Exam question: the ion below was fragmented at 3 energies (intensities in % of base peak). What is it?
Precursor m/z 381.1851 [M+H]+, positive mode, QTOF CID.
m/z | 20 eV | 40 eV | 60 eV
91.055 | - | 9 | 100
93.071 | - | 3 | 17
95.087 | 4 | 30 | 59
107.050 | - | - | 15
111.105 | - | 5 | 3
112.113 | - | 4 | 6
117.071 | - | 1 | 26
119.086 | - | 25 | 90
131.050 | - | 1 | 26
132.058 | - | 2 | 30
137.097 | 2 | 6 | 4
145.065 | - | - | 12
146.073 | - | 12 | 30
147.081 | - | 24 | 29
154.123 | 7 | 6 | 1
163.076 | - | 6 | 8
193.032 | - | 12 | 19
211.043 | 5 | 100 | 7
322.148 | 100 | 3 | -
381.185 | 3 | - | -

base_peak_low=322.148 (C17H24NO3S+); base_peak_high=91.055 (C7H7+)
FRAGMENTS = 322.148 C17H24NO3S+; 211.043 C10H11O3S+; 193.032 C10H9O2S+; 147.081 C10H11O+; 146.073 C10H10O+; 145.065 C10H9O+; 132.058 C9H8O+; 131.050 C9H7O+
FORMULA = C19H28N2O4S
SMILES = CC1(C)Cc2cccc(S(=O)(=O)NC(CC(N)=O)C3CCCCC3)c2O1
